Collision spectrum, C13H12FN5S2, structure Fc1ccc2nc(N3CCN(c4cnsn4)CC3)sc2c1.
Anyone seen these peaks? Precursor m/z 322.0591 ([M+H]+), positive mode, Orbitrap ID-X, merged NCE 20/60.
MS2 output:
69.0445 = 5
74.0057 = 3
127.0010 = 6
128.0275 = 16
135.0477 = 2
154.0119 = 10
168.0277 = 14
195.0386 = 33
322.0588 = 100
